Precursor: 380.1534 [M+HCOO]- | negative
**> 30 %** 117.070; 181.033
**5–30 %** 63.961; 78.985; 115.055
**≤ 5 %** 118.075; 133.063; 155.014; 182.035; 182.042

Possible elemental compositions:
C18H25NO3S (-0.9 ppm), C16H19F2N5O (-1.7 ppm), C13H20F3N5O2 (-5.1 ppm), C14H24F2N3O2P (-6.6 ppm), C16H22FN5S (-8.3 ppm); 38 CHNOPSFCl formulas within 10 ppm
What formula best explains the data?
C18H25NO3S
Inferred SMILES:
CC1CCC(NC(=O)C2CCS(=O)(=O)c3ccccc32)CC1C
Instrument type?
Bruker timsTOF Pro 2
CE:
60 eV
CCS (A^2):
192.6
